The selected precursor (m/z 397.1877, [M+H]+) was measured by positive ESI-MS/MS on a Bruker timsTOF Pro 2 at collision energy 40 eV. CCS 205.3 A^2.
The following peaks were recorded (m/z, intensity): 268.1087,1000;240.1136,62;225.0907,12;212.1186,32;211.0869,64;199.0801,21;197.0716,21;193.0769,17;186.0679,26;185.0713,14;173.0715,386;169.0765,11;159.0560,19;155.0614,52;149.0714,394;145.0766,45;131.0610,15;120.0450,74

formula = C21H24N4O4
smiles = Cn1nc(C(=O)Nc2cccc(C(=O)N3CCCCC3C(=O)O)c2)cc1C1CC1
name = 1-[3-(5-cyclopropyl-1-methyl-1H-pyrazole-3-amido)benzoyl]piperidine-2-carboxylic acid
